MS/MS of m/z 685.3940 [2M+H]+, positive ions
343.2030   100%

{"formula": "C20H26N2O3", "fragments": "343.2030 C20H27N2O3+", "instrument": "Bruker timsTOF Pro 2", "collision_energy": "20 eV", "ccs": "276.3"}
